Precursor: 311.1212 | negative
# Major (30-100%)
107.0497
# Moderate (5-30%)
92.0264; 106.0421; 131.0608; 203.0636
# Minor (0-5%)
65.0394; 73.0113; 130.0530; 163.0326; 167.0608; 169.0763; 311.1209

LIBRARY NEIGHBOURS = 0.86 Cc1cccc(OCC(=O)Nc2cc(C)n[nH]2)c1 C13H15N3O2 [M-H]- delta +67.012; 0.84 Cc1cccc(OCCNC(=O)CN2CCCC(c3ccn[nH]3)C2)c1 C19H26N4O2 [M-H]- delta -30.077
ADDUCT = [M-H]-
NEUTRAL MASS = 312.1296
FORMULA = C18H20N2OS
SMILES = c12ccccc1[nH]c(CSCCCOc1cccc(C)c1)n2
INSTRUMENT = Orbitrap ID-X, MSn scans merged into one pseudo-MS2
COLLISION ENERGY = stepped or merged NCE 20/30/40/60
